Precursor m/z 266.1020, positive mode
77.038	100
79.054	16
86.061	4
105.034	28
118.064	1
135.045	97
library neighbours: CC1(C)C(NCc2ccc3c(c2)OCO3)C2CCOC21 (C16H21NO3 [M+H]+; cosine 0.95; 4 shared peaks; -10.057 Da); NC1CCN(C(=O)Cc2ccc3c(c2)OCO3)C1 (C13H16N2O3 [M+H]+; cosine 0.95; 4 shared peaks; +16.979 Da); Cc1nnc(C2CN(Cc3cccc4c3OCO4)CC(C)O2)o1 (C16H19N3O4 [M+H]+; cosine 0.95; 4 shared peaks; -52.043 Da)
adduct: [M+H]+
candidate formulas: C13H15NO5 (-1.1 ppm), C6H13ClFN9 (-7.3 ppm), C8H16ClF4N3 (-8.2 ppm); 18 CHNOPSFCl formulas within 10 ppm
formula: C13H15NO5
groups: carboxylic acid, amide, benzene ring
smiles: c1(CC(=O)N(C)CCC(=O)O)ccc2c(c1)OCO2
instrument: Bruker timsTOF Pro 2
collision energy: 60 eV
ccs: 157.8
